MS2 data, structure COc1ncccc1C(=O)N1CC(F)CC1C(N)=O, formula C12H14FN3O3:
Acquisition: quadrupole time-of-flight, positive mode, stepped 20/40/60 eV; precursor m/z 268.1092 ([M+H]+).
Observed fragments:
peak(78.0345, 21)
peak(80.0501, 7)
peak(94.0293, 2)
peak(106.0295, 4)
peak(108.0449, 5) C6H6NO+
peak(122.0242, 8) C6H4NO2+
peak(130.0669, 2)
peak(136.0398, 100) C7H6NO2+
peak(223.0883, 7) C11H12FN2O2+
peak(250.0991, 2) C12H13FN3O2+
peak(251.0847, 3) C12H12FN2O3+
peak(268.1099, 5) C12H15FN3O3+
Ion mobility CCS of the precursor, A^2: 155.5
